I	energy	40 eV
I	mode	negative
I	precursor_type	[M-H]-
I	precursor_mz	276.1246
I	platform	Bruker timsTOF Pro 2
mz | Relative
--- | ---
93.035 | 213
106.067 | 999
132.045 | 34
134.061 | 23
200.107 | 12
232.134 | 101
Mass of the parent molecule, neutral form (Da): 277.1314. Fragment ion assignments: 232.134 C14H18NO2-, 132.045 C8H6NO-, 106.067 C7H8N-, 93.035 C6H5O-. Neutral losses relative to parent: CO2 (carbon dioxide) to 232.134. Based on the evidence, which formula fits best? C15H19NO4. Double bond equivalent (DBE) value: 7. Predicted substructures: carboxylic acid, amide, methoxy, benzene ring. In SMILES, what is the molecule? COC1(CC(=O)Nc2ccc(C(=O)O)c(C)c2)CCC1.
